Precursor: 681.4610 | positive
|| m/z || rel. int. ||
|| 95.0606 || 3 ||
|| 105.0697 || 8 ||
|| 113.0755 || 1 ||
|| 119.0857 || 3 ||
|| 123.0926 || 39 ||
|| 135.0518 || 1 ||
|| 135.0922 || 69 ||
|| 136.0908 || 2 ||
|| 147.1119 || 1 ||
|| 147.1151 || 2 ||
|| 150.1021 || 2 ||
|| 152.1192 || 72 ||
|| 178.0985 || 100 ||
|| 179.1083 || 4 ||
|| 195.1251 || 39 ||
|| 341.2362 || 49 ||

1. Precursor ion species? [2M+H]+
2. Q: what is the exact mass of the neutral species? 340.2263
3. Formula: C20H28N4O
4. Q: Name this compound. 3-(1-methyl-1H-pyrazol-4-yl)-N-[2-methyl-2-(4-methylphenyl)propyl]pyrrolidine-1-carboxamide
5. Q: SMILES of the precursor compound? Cc1ccc(C(C)(C)CNC(=O)N2CCC(c3cnn(C)c3)C2)cc1
6. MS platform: Bruker timsTOF Pro 2
7. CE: 60 eV
8. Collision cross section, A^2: 271.2
